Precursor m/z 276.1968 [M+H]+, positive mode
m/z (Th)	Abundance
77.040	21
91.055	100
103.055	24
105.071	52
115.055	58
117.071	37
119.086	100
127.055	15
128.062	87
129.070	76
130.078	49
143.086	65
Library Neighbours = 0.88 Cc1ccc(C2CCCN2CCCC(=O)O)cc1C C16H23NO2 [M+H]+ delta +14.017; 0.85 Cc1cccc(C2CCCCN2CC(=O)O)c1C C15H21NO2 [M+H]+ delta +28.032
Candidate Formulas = C14H26FNO3 (-0.5 ppm), C10H25N7S (+1.1 ppm), C17H25NO2 (+3.6 ppm), C10H22FN7O (+9.2 ppm), C12H23F2N5 (-9.6 ppm); 7 CHNOPSFCl formulas within 10 ppm
Formula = C17H25NO2
Precursor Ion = C17H26NO2+
Fragments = 143.086 C11H11+, 130.078 C10H10+, 129.070 C10H9+, 128.062 C10H8+, 119.086 C9H11+, 115.055 C9H7+, 105.071 C8H9+, 91.055 C7H7+
Diagnostic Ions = 91.055 = benzyl/tropylium, 77.040 = phenyl
Smiles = Cc1cccc(C2CCCCN2CCCC(=O)O)c1C
Instrument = Bruker timsTOF Pro 2
Collision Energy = 60 eV
